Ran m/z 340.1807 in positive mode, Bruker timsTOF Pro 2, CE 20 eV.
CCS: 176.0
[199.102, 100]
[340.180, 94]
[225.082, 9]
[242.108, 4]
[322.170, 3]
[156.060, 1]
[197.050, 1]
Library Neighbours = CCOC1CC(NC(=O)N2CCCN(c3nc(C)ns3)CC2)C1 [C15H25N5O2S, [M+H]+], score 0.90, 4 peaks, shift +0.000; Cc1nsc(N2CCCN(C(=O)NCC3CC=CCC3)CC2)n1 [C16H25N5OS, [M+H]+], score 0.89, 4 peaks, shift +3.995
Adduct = [M+H]+
Candidate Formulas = C15H25N5O2S (+1.6 ppm), C10H20F3N9O (-2.6 ppm), C14H30ClN3O2S (-3.8 ppm); 32 CHNOPSFCl formulas within 10 ppm
Formula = C15H25N5O2S
Rdbe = 6
Groups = alcohol; urea
Smiles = Cc1nsc(N2CCCN(C(=O)NC3CCC(O)CC3)CC2)n1
